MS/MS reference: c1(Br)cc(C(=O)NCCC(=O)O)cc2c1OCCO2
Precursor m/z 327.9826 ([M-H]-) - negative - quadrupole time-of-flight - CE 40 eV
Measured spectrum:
peak 78.9191 999 [Br-]
peak 93.0344 124
peak 196.0433 36
peak 255.9605 235 [C9H7BrNO3-]
Ion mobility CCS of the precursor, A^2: 172.3
